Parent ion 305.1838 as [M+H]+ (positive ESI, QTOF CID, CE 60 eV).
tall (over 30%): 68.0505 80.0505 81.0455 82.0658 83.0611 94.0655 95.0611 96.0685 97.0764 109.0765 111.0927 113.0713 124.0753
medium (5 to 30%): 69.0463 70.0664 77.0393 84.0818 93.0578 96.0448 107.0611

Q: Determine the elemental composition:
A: C13H20N8O
Q: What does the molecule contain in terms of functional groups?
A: amide; tertiary amine; pyrrolidine
Q: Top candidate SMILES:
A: CN(C)C1CN(C(=O)CCn2ccnn2)CC1n1ccnn1
Q: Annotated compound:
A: 1-[(3R,4S)-3-(dimethylamino)-4-(1H-1,2,3-triazol-1-yl)pyrrolidin-1-yl]-3-(1H-1,2,3-triazol-1-yl)propan-1-one
